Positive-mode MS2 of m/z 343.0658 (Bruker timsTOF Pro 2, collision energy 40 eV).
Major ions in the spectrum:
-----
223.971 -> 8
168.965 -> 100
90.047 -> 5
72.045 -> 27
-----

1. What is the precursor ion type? [M+H]+
2. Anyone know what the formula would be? C14H19BrN2O3
3. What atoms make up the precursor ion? C14H20BrN2O3+
4. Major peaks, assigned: 223.971 C9H7BrNO+, 168.965 C7H6Br+, 72.045 C3H6NO+
5. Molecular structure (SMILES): COC(=O)CCN(Cc1cccc(Br)c1)C(=O)N(C)C
6. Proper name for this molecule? methyl 3-{[(3-bromophenyl)methyl](dimethylcarbamoyl)amino}propanoate
